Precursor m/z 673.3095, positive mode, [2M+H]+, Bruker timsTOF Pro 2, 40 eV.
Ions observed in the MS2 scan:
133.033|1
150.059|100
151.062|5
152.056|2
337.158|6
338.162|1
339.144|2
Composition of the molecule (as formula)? C17H24N2O3S. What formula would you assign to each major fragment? 337.158 C17H25N2O3S+; 150.059 C5H12NO2S+. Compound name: 1-(1,1-dioxo-1lambda6-thian-3-yl)-3-[(3-phenylcyclobutyl)methyl]urea. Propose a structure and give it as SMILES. O=C(NCC1CC(c2ccccc2)C1)NC1CCCS(=O)(=O)C1.
